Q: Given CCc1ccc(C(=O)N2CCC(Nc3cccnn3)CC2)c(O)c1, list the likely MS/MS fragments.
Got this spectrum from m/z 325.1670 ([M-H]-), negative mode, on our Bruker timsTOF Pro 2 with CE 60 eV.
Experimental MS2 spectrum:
[94.041] 100 "C4H4N3-"
[106.042] 15 "C5H4N3-"
[119.049] 13 "C8H7O-"
[120.056] 32 "C6H6N3-"
[121.066] 14 "C8H9O-"
[131.038] 5
[146.062] 6 "C9H8NO-"
[177.114] 9 "C9H13N4-"
